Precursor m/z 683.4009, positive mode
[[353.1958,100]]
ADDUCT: [2M+Na]+
FORMULA: C18H26N4O2
FRAGMENTS: 353.1958 C18H26N4NaO2+
INSTRUMENT: Bruker timsTOF Pro 2
COLLISION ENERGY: 20 eV
CCS: 255.3
